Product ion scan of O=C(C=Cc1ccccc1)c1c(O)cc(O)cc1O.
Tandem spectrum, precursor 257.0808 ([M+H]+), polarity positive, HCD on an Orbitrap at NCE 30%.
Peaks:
103.0538 : 5%
131.0486 : 65%
153.0177 : 100%
257.0805 : 28%
